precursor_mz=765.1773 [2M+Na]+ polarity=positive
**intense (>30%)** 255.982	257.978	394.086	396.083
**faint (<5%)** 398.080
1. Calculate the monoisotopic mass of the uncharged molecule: 371.0958
2. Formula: C17H22ClNO4S
3. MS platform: Bruker timsTOF Pro 2
4. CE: 40 eV
5. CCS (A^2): 272.8
